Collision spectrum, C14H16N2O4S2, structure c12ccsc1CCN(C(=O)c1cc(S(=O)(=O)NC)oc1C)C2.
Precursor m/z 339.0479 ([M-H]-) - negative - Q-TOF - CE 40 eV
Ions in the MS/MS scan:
strong (>30%): 246.060 [C13H12NO2S-] 218.065 [C12H12NOS-] 216.049 [C12H10NOS-] 204.049 [C11H10NOS-] 123.033 [C6H5NO2-] 93.997 [CH4NO2S-] 83.014
medium (5-30%): 231.036 [C12H9NO2S-] 228.049 [C13H10NOS-] 203.040 202.034 [C11H8NOS-] 200.055 [C12H10NS-] 189.025 180.049 161.044 136.040 [C7H6NO2-] 136.023 [C7H6NS-] 109.011 [C6H5S-] 108.046 [C6H6NO-] 81.034 [C5H5O-]
Collision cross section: 185.3
